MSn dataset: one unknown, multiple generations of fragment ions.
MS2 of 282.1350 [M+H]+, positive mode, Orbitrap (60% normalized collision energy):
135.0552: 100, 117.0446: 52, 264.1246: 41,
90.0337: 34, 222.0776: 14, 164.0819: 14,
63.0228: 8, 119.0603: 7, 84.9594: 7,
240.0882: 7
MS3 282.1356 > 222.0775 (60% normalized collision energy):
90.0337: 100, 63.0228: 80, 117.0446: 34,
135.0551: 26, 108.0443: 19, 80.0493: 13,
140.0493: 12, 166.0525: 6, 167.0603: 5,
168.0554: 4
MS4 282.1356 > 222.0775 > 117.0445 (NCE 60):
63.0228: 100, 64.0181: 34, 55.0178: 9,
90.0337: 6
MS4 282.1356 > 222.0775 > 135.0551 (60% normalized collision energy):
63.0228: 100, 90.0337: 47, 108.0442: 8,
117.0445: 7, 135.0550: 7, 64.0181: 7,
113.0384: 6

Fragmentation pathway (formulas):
C15H16N5O+ -(C3H8O)-> C12H8N5+ -(C5H3N3)-> C7H5N2+
formula: C15H15N5O
smiles: Cc1nc(C(=O)Nc2cc3n(n2)CCCC3)ccc1C#N
